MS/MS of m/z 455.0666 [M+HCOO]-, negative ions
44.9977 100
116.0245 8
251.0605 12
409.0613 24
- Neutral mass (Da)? 410.0683
- Which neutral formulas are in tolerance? C17H16F2N4O2S2 (+0.3 ppm), C11H18N6O7S2 (+1.4 ppm), C20H15F4O3P (-2.7 ppm), C17H11ClF4N6 (+3.4 ppm); 124 CHNOPSFCl formulas within 5 ppm
- What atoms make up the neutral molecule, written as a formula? C17H16F2N4O2S2
- Give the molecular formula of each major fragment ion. 409.0613 C17H15F2N4O2S2-, 251.0605 C10H11N4O2S-
- Losses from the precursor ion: CH2O2 (formic acid from the adduct) to 409.0613
- Common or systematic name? 1-[(3-{[(3,5-DIFLUOROPHENYL)METHYL]SULFANYL}-[1,2,4]TRIAZOLO[4,3-A]PYRIDIN-8-YL)SULFONYL]PYRROLIDINE
- Putative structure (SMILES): O=S(=O)(c1cccn2c(SCc3cc(F)cc(F)c3)nnc12)N1CCCC1
- Instrument: Orbitrap ID-X
- CE: NCE 15/20/60 merged
